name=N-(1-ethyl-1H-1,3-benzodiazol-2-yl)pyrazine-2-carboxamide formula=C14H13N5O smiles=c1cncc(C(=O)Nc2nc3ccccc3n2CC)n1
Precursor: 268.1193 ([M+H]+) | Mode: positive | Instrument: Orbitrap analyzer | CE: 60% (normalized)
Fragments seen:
160.0506 (100) (C8H6N3O+), 188.0820 (42) (C10H10N3O+), 81.0447 (29) (C4H5N2+), 97.0397 (21), 132.0557 (11) (C7H6N3+), 170.0715 (6) (C10H8N3+), 52.0182 (4), 79.0291 (4) (C4H3N2+)
135.0553 (2)
